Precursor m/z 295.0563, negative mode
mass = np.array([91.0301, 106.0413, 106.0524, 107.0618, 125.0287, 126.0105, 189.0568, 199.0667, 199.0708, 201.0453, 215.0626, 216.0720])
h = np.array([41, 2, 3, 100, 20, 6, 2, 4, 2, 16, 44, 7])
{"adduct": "[M-H]-", "formula": "C13H13FN2O3S", "smiles": "COc1ccc(F)cc1S(=O)(=O)Nc1cccc(C)n1", "instrument": "Bruker timsTOF Pro 2", "collision_energy": "40 eV", "ccs": "160.2"}
